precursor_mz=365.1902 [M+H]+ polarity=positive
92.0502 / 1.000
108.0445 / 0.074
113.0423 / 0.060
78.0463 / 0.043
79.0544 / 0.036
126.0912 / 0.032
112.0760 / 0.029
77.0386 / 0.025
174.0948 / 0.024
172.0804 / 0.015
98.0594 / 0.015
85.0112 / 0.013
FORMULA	C19H28N2O3S
FRAGMENTS	108.0445 C6H6NO+, 92.0502 C6H6N+, 78.0463 C6H6+
SMILES	CCC(C)C(=O)N1CCOC2(CCS(=O)(=Nc3ccccc3)CC2)C1
INSTRUMENT	Bruker timsTOF Pro 2
COLLISION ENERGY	60 eV
CCS	189.1
